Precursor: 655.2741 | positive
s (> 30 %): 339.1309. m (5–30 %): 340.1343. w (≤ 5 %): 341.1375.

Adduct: [2M+Na]+
Formula: C17H20N2O4
Instrument: Bruker timsTOF Pro 2
Collision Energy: 20/40/60 eV combined
Ccs: 241.9
